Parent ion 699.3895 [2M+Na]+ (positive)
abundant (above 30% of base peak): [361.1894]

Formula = C21H26N2O2
Fragments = 361.1894 C21H26N2NaO2+
Instrument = Bruker timsTOF Pro 2
Collision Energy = 40 eV
Ccs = 262.8
